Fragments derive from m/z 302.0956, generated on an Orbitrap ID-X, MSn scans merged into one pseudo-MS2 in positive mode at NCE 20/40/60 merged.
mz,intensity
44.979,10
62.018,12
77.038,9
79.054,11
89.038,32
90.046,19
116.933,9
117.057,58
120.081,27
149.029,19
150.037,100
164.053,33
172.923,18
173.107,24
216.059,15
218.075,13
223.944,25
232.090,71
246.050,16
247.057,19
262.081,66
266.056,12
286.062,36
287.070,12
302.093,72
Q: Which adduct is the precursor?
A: [M+H-H2O]+
Q: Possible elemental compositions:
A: C15H17N3O3S (-0.5 ppm), C14H19ClFNO4 (+0.7 ppm), C12H21ClF3NOS (+1.4 ppm), C7H19ClFN7O2S (-1.4 ppm), C15H15ClFN5 (-3.5 ppm); 31 CHNOPSFCl formulas within 5 ppm
Q: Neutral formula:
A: C15H17N3O3S
Q: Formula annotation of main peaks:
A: 232.090 C12H14N3S+; 218.075 C11H12N3S+; 216.059 C11H10N3S+; 62.018 C2H6S+; 44.979 CHS+
